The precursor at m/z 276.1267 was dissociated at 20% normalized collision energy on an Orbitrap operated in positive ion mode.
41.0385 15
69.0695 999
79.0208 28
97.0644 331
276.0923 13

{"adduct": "[M+H]+", "neutral_mass": "275.1191", "candidate_formulas": "C10H15F2N5O2 (+0.2 ppm), C12H21NO4S (+1.1 ppm), C13H14FN5O (+4.3 ppm); 9 CHNOPSFCl formulas within 5 ppm", "formula": "C12H21NO4S", "smiles": "O=C(NS(=O)(=O)CC1CCCCO1)C1CCCC1"}
